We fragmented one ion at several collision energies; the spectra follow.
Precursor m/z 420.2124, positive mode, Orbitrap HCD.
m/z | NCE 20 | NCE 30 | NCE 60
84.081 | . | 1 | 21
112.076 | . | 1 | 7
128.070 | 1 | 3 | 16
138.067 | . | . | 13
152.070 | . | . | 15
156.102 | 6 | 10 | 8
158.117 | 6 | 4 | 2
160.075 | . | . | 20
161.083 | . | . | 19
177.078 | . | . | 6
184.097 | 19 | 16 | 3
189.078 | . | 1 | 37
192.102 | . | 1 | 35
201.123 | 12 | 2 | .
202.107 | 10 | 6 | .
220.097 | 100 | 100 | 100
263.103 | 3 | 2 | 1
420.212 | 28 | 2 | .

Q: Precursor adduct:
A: [M+H]+
Q: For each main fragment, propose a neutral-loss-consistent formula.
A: 220.097 C12H14NO3+; 201.123 C9H17N2O3+; 192.102 C11H14NO2+; 189.078 C11H11NO2+; 184.097 C9H14NO3+; 161.083 C10H11NO+; 160.075 C10H10NO+; 156.102 C8H14NO2+
Q: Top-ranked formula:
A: C21H29N3O6
Q: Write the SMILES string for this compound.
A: CCOC(=O)C1CCN(C(=O)NC2CC(=O)N(c3ccc(OC)c(OC)c3)C2)CC1
